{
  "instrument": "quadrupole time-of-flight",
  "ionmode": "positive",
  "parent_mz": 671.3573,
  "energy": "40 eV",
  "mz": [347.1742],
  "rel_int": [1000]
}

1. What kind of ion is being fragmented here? [2M+Na]+
2. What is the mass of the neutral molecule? 324.1838
3. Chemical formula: C20H24N2O2
4. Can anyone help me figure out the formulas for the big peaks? 347.1742 C20H24N2NaO2+
